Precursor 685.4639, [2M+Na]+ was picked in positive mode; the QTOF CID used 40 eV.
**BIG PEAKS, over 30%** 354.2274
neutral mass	331.2372
formula	C18H29N5O
precursor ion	C36H58N10NaO2+
fragments	354.2274 C18H29N5NaO+
rdbe	7
